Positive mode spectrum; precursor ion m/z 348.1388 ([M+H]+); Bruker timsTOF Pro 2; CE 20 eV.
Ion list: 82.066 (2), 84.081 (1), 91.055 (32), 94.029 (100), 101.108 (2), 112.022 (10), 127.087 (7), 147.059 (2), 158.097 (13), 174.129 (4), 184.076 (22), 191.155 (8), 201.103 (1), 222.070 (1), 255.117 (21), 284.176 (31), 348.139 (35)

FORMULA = C17H21N3O3S
SMILES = O=C(NC1CCN(S(=O)(=O)Cc2ccccc2)CC1)c1cc[nH]c1
